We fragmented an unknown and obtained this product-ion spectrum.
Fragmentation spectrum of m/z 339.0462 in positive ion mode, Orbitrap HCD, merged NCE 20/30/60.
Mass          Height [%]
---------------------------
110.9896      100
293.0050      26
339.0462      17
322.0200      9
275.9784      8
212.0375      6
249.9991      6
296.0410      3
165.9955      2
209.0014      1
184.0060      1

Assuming [M+H]+, what neutral mass results? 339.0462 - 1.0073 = 338.0389 Da.
Searched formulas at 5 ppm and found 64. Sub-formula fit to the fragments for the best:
C13H16ClFO5S -0.5 ppm, 79%
C9H15ClN6O2S2 +0.8 ppm, 97%
C15H7FN6OS +0.9 ppm, 91%
C14H14N2O4S2 -1.7 ppm, 100%
C12H8F2N6O2S -2.4 ppm, 94%
The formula C14H14N2O4S2 best accounts for the observed fragments, at -1.7 ppm and RDBE 9.
Diagnostic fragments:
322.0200 C14H12NO4S2+, loss of ammonia (H3N)
293.0050 C12H9N2O3S2+, loss of ethanol (C2H6O)
275.9784 C12H6NO3S2+, loss of C2H9NO
249.9991 C11H8NO2S2+, loss of C3H7NO2
212.0375 C9H10NO3S+, loss of C5H5NOS
110.9896 C5H3OS+, loss of C9H12N2O3S
Structure: CCOC(=O)c1c(NC(=O)c2cccs2)sc(C(N)=O)c1C (C14H14N2O4S2).
